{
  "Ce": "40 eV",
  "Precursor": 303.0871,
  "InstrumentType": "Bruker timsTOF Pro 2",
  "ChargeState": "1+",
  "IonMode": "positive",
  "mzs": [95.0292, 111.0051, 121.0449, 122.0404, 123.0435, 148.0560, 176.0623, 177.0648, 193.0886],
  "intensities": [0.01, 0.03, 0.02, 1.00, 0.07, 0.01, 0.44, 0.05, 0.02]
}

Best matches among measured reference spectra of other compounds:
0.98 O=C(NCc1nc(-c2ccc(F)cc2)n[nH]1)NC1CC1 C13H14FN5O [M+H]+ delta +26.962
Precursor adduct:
[M+H]+
Uncharged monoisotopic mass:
302.0791
Give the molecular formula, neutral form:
C12H10F4N4O
The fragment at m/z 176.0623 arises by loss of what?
C3H4F3NO
Which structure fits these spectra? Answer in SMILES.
O=C(CC(F)(F)F)NCc1nc(-c2ccc(F)cc2)n[nH]1
